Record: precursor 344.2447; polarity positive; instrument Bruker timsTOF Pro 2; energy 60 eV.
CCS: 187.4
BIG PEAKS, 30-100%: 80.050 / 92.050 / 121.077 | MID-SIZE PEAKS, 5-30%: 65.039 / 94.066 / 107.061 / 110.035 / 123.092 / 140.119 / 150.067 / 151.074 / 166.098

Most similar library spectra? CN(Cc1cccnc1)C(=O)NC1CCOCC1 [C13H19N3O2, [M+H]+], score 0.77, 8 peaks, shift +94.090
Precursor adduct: [M+H]+
State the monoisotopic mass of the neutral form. 343.2372
Assigned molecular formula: C19H29N5O
Structure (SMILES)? CN(Cc1ccncc1)C(=O)Nc1cc(C(C)(C)C)nn1C(C)(C)C
